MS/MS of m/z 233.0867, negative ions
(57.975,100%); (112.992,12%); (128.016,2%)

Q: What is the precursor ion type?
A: [M-H]-
Q: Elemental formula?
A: C11H14N4S
Q: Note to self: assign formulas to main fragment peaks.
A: 112.992 C2HN4S-
Q: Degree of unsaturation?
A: 7
Q: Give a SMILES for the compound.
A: CSc1n[nH]c(NCc2cccc(C)c2)n1
Q: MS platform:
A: Orbitrap ID-X
Q: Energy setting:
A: 60% (normalized)
